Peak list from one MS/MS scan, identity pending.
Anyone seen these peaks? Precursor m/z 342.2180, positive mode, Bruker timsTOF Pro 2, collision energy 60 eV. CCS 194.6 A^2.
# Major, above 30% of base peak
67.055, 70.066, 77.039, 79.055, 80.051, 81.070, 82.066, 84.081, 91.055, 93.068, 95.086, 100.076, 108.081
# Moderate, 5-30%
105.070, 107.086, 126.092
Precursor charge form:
[M+H]+
Molecular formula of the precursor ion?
C20H28N3O2+
Assign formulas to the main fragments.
108.081 C7H10N+, 95.086 C7H11+, 93.068 C7H9+, 91.055 C7H7+, 79.055 C6H7+
Interpret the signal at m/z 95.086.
C7H11+
Loss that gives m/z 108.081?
C13H18N2O2
Any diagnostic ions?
70.066 = pyrrolinium (proline/pyrrolidine immonium)
Which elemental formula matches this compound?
C20H27N3O2
Functional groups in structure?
tertiary amine; nitrile; pyridine; pyrrolidine
Enter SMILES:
N#Cc1ccc(OC2CCN(CC3CCC4(CCCCC4)O3)C2)nc1
What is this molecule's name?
6-{[1-({1-oxaspiro[4.5]decan-2-yl}methyl)pyrrolidin-3-yl]oxy}pyridine-3-carbonitrile
